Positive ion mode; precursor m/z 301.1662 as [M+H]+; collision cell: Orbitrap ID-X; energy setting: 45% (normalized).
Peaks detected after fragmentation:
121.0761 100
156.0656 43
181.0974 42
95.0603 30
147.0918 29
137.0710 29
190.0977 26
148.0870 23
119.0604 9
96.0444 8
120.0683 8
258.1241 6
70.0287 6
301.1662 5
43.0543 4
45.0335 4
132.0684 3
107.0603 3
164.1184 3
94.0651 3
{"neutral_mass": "300.1586", "precursor_ion": "C16H21N4O2+", "formula": "C16H20N4O2", "rdbe": "9", "smiles": "CC(C)c1cc(C(=O)N2CCN(c3ccccn3)CC2)no1"}
